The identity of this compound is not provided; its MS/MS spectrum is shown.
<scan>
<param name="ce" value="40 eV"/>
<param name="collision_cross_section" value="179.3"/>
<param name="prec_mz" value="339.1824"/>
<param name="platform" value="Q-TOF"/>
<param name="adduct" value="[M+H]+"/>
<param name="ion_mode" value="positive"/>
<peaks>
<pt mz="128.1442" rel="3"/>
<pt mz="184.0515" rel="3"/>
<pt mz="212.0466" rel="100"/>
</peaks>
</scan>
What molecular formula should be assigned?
C19H22N4O2
Q: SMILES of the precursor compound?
CC1CCCC(C)N(C(=O)c2c[nH]n3c2nc(=O)c2ccccc23)C1
